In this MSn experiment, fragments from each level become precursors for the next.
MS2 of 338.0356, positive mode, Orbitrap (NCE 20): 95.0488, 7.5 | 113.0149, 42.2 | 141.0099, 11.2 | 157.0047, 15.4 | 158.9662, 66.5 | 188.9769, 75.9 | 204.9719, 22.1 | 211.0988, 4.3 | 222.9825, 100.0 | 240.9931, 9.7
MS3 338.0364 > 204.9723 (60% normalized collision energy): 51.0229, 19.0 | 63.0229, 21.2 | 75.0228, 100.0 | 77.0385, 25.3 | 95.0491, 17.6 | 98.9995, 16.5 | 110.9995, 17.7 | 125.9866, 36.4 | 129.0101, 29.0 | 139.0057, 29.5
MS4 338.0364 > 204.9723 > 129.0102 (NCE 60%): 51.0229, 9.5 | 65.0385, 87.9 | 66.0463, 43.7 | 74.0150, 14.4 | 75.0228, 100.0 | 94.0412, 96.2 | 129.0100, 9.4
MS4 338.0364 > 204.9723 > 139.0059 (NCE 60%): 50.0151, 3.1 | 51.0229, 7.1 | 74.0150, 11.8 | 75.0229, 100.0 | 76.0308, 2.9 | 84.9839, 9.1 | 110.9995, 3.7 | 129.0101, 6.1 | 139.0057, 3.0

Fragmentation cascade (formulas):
C14H13ClN3O3S+ -(C7H7N3)-> C7H6ClO3S+ -(CO2S)-> C6H6ClO+
{"adduct": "[M+H]+", "formula": "C14H12ClN3O3S", "name": "1-(5-chloro-2-methoxybenzenesulfonyl)-5-methyl-1H-1,2,3-benzotriazole", "smiles": "COc1ccc(Cl)cc1S(=O)(=O)n1nnc2cc(C)ccc21"}
